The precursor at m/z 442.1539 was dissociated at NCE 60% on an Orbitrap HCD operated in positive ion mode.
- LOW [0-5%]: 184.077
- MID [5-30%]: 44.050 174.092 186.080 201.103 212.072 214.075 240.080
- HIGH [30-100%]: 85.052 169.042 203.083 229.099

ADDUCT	[M+H]+
FORMULA	C23H24ClN3O4
GROUPS	amide, methoxy, benzene ring, aryl chloride
SMILES	COc1ccc(-c2ccc(=O)n(CCNC(=O)COc3cc(C)c(Cl)c(C)c3)n2)cc1
